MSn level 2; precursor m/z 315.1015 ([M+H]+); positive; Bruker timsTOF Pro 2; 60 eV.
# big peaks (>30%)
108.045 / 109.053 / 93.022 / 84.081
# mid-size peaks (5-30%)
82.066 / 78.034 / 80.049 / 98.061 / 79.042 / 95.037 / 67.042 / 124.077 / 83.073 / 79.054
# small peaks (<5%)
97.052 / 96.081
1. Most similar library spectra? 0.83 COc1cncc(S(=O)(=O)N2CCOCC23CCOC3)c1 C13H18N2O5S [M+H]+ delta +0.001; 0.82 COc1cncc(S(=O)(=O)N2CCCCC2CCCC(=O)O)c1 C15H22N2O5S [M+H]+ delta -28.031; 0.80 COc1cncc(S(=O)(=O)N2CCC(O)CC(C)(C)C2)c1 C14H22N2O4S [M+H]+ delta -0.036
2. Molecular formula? C13H18N2O5S
3. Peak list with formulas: 109.053 C6H7NO+; 108.045 C6H6NO+; 93.022 C5H3NO+
4. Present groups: carboxylic acid, methoxy, sulfonamide, pyridine, piperidine
5. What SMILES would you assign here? COc1cncc(S(=O)(=O)N2CCCCC2CC(=O)O)c1
6. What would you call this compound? 2-{1-[(5-methoxypyridin-3-yl)sulfonyl]piperidin-2-yl}acetic acid
